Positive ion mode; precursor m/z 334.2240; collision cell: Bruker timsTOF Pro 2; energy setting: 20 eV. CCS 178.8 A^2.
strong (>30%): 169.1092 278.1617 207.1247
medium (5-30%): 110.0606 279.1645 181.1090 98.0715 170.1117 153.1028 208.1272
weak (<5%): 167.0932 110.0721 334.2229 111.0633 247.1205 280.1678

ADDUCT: [M+H]+
NEUTRAL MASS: 333.2165
PRECURSOR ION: C17H28N5O2+
FRAGMENTS: 278.1617 C13H20N5O2+, 207.1247 C10H15N4O+, 181.1090 C8H13N4O+, 169.1092 C7H13N4O+, 167.0932 C7H11N4O+, 153.1028 C8H13N2O+, 110.0606 C6H8NO+, 98.0715 C4H8N3+
NEUTRAL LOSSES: C4H8 (butene) to 278.1617
FORMULA: C17H27N5O2
RDBE: 7
GROUPS: amide, tertiary amine, pyrazole
SMILES: Cc1cc(NC(=O)CN(C)Cc2c(C)noc2C)n(C(C)(C)C)n1
